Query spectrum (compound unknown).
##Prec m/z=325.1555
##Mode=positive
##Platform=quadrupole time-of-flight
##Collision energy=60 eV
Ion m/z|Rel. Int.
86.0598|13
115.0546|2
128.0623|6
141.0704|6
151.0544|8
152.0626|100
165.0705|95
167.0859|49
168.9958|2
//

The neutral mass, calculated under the [M+H]+ assumption, is 325.1555 - 1.0073 = 324.1482 Da.
Within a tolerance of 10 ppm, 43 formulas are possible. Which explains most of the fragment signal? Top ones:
C19H20N2O3 +2.6 ppm, 99%
C11H24N4O5S +4.6 ppm, 95%
C10H25N6O2PS -4.7 ppm, 99%
C17H17FN6 -5.1 ppm, 95%
C12H17FN8O2 +7.3 ppm, 96%
Result: C19H20N2O3 (+2.6 ppm, RDBE 11). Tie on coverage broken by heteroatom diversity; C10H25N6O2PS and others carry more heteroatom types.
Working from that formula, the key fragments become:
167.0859 C13H11+, loss of C6H10N2O3
165.0705 C13H9+, loss of C6H12N2O3
86.0598 C4H8NO+, loss of C15H13NO2
Fragment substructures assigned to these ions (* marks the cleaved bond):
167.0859 *C(c1ccccc1)c1ccccc1
165.0705 *C(c1ccccc1)c1ccccc1
86.0598 *C1CN(*)CCO1
We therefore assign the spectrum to NC(=O)C1CN(C(=O)C(c2ccccc2)c2ccccc2)CCO1, a compound of formula C19H20N2O3.
